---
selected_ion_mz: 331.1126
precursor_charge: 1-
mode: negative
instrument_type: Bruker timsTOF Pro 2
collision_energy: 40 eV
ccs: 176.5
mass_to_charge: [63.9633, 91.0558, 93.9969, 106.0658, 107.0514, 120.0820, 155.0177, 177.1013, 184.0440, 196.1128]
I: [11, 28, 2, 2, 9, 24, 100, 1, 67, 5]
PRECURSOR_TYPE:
[M-H]-
Give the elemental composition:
C17H20N2O3S
Structure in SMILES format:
Cc1ccc(NC(=O)CN(C)S(=O)(=O)c2cccc(C)c2)cc1
